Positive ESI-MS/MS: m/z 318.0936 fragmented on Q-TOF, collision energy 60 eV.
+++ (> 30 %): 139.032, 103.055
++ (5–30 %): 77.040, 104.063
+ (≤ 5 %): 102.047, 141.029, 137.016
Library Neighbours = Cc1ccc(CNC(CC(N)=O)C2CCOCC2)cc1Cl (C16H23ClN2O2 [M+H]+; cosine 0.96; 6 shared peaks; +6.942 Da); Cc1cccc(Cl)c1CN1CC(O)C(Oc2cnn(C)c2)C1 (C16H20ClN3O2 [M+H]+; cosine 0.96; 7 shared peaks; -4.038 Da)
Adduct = [M+H]+
Neutral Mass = 317.0852
Formula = C14H20ClNO3S
Precursor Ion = C14H21ClNO3S+
Fragments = 139.032 C8H8Cl+; 104.063 C8H8+; 103.055 C8H7+; 102.047 C8H6+; 77.040 C6H5+
Smiles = Cc1cc(Cl)ccc1CNCC1(O)CCS(=O)(=O)CC1
Name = 4-({[(4-chloro-2-methylphenyl)methyl]amino}methyl)-4-hydroxy-1lambda6-thiane-1,1-dione
